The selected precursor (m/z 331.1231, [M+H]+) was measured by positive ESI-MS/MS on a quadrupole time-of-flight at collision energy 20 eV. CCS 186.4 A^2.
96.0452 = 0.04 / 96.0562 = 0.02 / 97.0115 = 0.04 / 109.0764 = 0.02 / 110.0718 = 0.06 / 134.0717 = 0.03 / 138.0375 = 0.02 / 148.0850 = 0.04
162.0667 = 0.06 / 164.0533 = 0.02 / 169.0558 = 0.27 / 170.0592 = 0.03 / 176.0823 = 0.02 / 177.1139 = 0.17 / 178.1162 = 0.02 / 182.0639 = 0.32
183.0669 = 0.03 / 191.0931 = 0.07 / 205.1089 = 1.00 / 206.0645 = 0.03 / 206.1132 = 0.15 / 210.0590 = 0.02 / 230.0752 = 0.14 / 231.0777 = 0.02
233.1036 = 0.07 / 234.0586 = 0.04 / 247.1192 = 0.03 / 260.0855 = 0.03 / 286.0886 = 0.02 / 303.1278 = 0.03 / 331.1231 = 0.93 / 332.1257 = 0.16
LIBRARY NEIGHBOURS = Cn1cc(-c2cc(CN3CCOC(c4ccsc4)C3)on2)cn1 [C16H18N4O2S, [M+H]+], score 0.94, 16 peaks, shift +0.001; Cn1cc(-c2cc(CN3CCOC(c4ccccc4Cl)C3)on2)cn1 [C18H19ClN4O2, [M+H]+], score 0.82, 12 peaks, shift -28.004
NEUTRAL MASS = 330.1150
FORMULA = C16H18N4O2S
SMILES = Cn1cc(-c2cc(CN3CCOC(c4cccs4)C3)on2)cn1
